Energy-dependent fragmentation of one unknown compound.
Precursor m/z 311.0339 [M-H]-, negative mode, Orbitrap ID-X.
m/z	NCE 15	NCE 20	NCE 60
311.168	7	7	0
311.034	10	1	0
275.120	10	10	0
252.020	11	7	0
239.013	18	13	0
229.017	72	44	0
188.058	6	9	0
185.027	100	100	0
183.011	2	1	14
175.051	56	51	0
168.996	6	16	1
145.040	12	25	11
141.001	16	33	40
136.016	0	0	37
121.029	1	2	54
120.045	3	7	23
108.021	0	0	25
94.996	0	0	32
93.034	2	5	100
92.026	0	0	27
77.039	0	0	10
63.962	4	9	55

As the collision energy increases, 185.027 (C8H9O3S-) gives way to 93.034 (C6H5O-) as the dominant ion.
{"fragments": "252.020 C10H8N2O4S-; 239.013 C9H7N2O4S-; 229.017 C9H9O5S-; 185.027 C8H9O3S-; 183.011 C8H7O3S-; 168.996 C7H5O3S-; 141.001 C6H5O2S-; 136.016 C7H4O3-", "formula": "C12H12N2O6S", "smiles": "CCOc1ccc(S(=O)(=O)Nc2cnoc2)cc1C(=O)O", "name": "2-ethoxy-5-[(1,2-oxazol-4-yl)sulfamoyl]benzoic acid"}
